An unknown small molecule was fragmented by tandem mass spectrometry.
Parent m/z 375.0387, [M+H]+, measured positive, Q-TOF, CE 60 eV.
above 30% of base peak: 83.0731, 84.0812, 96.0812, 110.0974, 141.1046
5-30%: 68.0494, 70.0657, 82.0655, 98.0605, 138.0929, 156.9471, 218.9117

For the [M+H]+ case the neutral comes to 375.0387 - 1.0073 = 374.0314 Da.
The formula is C14H19BrN2O3S (+3.9 ppm, RDBE 6).
Annotated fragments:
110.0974 C7H12N+, loss of C7H8BrNO3S
96.0812 C6H10N+, loss of C8H10BrNO3S
84.0812 C5H10N+, loss of C9H10BrNO3S; tetrahydropyridinium (piperidine type)
83.0731 C5H9N+, loss of C9H11BrNO3S
82.0655 C5H8N+, loss of C9H12BrNO3S
Bond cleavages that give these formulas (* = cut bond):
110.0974 *CCN1CCCC(*)C1
96.0812 *CN1CCCC(*)C1
84.0812 *C1CCCN(*)C1
83.0731 *C1CCCN(*)C1
Assigned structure NC(=O)C1CCCN(CCS(=O)(=O)c2ccc(Br)cc2)C1; molecular formula C14H19BrN2O3S.
